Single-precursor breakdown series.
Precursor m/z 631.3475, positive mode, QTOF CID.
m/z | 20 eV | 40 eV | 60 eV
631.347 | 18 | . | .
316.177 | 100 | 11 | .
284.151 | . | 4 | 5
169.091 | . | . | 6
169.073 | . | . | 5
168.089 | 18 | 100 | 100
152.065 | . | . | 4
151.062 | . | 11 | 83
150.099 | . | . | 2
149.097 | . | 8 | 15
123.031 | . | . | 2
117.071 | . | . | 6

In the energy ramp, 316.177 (C16H22N5O2+) starts as the base peak and 168.089 (C6H10N5O+) ends as it.
Adduct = [2M+H]+
Fragments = 316.177 C16H22N5O2+, 168.089 C6H10N5O+, 151.062 C6H7N4O+, 149.097 C10H13O+
Formula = C16H21N5O2
Smiles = COCC(C)(NC(=O)c1nc2n(n1)CCCN2)c1ccccc1
Name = N-(1-methoxy-2-phenylpropan-2-yl)-4H,5H,6H,7H-[1,2,4]triazolo[1,5-a]pyrimidine-2-carboxamide
